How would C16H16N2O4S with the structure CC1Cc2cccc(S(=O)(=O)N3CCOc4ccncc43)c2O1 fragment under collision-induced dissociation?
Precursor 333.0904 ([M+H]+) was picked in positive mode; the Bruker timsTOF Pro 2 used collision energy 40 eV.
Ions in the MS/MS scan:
Ion m/z, Int.
80.0504, 4
81.0583, 3
95.0371, 20
108.0451, 2
109.0527, 73
121.0403, 12
135.0557, 82
136.0634, 100
